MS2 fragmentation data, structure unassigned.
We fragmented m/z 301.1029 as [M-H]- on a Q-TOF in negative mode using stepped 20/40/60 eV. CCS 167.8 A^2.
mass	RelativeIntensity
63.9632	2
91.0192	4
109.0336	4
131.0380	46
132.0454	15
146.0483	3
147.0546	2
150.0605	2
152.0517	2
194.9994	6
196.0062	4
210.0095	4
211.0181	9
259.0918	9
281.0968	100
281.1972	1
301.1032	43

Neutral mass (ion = [M-H]-): 301.1029 + 1.0073 = 302.1102 Da.
We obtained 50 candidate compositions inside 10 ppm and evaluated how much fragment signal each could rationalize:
C13H19FN2O3S +0.4 ppm, 100%
C7H20FN6O2PS +3.9 ppm, 93%
C13H16F2N2O4 +7.8 ppm, 95%
C13H19FN2O3S explains m/z 63.9632 as O2S-, a fragment for which C13H16F2N2O4 has no subformula.
The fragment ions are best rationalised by C13H19FN2O3S (delta +0.4 ppm, RDBE 5).
Peak-by-peak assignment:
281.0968 C13H17N2O3S-, loss of hydrogen fluoride (FH)
259.0918 C11H16FN2O2S-, loss of ketene (C2H2O)
211.0181 C8H7N2O3S-, loss of C5H11F
132.0454 C8H6NO-, loss of C5H12FNO2S
131.0380 C8H5NO-, loss of C5H13FNO2S
Which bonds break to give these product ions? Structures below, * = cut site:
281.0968 *c1ccc(S(=O)(=O)NC(C)(C)CC)cc1NC(C)=O
259.0918 *Nc1cc(S(=O)(=O)NC(C)(C)CC)ccc1F
211.0181 *NS(=O)(=O)c1ccc(*)c(NC(C)=O)c1
132.0454 *c1ccc(*)c(NC(C)=O)c1
Pretty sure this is CCC(C)(C)NS(=O)(=O)c1ccc(F)c(NC(C)=O)c1 - formula checks out as C13H19FN2O3S.
